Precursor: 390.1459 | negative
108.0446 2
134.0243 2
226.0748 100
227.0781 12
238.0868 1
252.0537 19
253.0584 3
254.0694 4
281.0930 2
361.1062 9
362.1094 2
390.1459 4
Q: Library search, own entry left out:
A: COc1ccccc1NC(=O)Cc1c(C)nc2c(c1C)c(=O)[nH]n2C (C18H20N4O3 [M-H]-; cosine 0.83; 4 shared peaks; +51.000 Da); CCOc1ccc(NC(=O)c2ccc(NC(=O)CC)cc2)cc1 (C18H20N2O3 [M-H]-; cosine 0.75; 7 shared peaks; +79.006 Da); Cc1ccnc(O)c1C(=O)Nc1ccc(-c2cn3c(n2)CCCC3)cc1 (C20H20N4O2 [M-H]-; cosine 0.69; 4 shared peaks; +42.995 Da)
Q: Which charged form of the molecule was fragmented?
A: [M-H]-
Q: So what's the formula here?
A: C22H21N3O4
Q: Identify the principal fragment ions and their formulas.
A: 361.1062 C20H15N3O4-, 226.0748 C13H10N2O2-
Q: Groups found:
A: amide, benzene ring, pyridine
Q: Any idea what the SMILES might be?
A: CCOc1ccc(NC(=O)c2ccc(NC(=O)c3ccn(C)c(=O)c3)cc2)cc1
Q: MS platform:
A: Bruker timsTOF Pro 2
Q: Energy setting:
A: 40 eV
Q: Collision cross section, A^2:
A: 212.1
